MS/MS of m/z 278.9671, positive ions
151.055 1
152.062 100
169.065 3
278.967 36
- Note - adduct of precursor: [M]+
- Predicted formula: C12H8I+
- Interpreted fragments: 152.062 C12H8+
- What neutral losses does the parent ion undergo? I (an iodine radical) to 152.062
- Notes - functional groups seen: benzene ring
- Compound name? Diphenyleneiodonium
- Give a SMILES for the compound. c1ccc2c(c1)[I+]c1ccccc1-2
- Which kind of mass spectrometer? Orbitrap ID-X
- Which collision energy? stepped or merged NCE 20/45/60
